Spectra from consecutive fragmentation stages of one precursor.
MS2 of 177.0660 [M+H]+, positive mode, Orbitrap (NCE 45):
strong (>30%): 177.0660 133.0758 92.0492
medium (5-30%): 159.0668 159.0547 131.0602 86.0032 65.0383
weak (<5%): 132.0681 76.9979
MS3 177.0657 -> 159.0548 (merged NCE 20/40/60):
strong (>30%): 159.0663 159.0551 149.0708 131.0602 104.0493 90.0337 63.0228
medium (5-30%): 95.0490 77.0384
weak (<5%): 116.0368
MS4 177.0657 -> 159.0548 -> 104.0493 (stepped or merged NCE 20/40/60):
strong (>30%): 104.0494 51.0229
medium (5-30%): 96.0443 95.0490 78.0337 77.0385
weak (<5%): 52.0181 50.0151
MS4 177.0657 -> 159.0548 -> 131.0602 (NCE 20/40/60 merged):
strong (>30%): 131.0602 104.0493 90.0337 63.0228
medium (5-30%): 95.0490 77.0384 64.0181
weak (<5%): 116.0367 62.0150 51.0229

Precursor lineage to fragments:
C9H9N2O2+ -(H2O)-> C9H7N2O+ -(C2HNO)-> C7H6N+
C9H9N2O2+ -(H2O)-> C9H7N2O+ -(CO)-> C8H7N2+
State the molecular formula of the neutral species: C9H8N2O2
Structure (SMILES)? Cc1nc2ccc(C(=O)O)cc2[nH]1
